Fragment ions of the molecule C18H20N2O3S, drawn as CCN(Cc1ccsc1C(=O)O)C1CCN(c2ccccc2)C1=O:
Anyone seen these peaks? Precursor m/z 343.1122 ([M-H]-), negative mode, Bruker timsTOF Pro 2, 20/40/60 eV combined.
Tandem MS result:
{"peak_list": [[92.0509, 0.38, "C6H6N-"], [97.0117, 0.17, "C5H5S-"], [108.0462, 0.15, "C6H6NO-"], [138.0368, 0.02, "C7H8NS-"], [150.0017, 0.15, "C7H4NOS-"], [194.0644, 0.38, "C10H12NOS-"], [201.1029, 1.00, "C12H13N2O-"], [206.0642, 0.03, "C11H12NOS-"], [269.0757, 0.23, "C15H13N2OS-"], [270.0836, 0.15, "C15H14N2OS-"], [299.1228, 0.32, "C17H19N2OS-"]]}
Collision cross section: 184.3
